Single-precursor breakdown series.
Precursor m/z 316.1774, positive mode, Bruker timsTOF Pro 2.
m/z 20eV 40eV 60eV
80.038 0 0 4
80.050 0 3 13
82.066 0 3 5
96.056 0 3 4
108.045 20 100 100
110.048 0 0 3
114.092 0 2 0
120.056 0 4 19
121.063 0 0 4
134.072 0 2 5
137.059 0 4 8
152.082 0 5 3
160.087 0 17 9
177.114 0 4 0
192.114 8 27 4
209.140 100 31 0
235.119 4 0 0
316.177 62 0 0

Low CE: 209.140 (C10H17N4O+) most intense. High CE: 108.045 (C6H6NO+) most intense.
PRECURSOR_TYPE:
[M+H]+
Assigned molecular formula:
C16H21N5O2
Candidate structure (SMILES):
COC1CC(CNC(=O)c2cc[nH]c2C)N(c2ccncn2)C1
